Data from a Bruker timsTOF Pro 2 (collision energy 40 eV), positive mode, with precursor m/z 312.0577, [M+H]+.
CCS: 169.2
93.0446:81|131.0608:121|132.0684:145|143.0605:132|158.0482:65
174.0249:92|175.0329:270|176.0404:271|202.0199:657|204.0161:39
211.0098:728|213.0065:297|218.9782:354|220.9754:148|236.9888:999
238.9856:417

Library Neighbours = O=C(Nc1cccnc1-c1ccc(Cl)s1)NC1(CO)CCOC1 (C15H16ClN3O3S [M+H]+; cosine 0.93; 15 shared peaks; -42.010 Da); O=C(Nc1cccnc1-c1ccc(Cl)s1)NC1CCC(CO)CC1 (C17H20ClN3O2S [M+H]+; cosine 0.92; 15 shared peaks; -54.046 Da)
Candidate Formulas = C21H10ClN (+0.8 ppm), C7H9F3N7O2P (-1.0 ppm), C9H12F6NO2P (-1.8 ppm), C9H7F2N9S (-2.9 ppm), C13H14ClN3O2S (+2.9 ppm); 70 CHNOPSFCl formulas within 10 ppm
Formula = C13H14ClN3O2S
Fragments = 236.9888 C10H6ClN2OS+, 218.9782 C10H4ClN2S+, 211.0098 C9H8ClN2S+, 176.0404 C9H8N2S+, 175.0329 C9H7N2S+, 174.0249 C9H6N2S+, 93.0446 C5H5N2+
Rdbe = 8
Smiles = CC(CO)NC(=O)Nc1cccnc1-c1ccc(Cl)s1
